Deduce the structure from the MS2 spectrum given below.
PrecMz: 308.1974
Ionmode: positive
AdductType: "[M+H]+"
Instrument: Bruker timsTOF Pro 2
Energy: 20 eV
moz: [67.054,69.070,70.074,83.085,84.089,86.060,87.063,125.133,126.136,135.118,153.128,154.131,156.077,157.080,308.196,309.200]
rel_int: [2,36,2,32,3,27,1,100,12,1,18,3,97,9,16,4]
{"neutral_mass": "307.1896", "formula": "C16H25N3O3", "groups": "amide, morpholine", "smiles": "CCC(CC1CCCC1)C(=O)N1CCOCC1c1ncon1"}
